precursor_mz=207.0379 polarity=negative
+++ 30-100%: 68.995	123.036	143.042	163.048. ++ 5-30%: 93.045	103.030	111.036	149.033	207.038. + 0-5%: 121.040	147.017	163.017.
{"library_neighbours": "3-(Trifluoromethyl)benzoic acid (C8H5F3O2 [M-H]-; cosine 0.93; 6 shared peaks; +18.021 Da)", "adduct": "[M-H]-", "formula": "C7H7F3N2O2", "precursor_ion": "C7H6F3N2O2-", "fragments": "163.048 C6H6F3N2-, 143.042 C6H5F2N2-, 123.036 C6H4FN2-", "groups": "carboxylic acid, pyrazole, trifluoromethyl", "smiles": "Cc1cn(CC(=O)O)nc1C(F)(F)F", "instrument": "Orbitrap ID-X", "collision_energy": "NCE 20%"}
